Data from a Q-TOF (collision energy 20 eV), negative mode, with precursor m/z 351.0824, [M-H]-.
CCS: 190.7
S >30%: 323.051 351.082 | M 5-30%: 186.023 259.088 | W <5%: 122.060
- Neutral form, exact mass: 352.0893
- Which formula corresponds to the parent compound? C16H17FN2O4S
- Calculated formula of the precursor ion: C16H16FN2O4S-
- Fragment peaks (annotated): 323.051 C14H12FN2O4S-; 186.023 C7H8NO3S-
- Which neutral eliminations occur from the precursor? C2H4 (ethylene) to 323.051
- Top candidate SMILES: c1c(F)ccc2c1C(NS(=O)(=O)c1ccc(OCC)nc1)CCO2
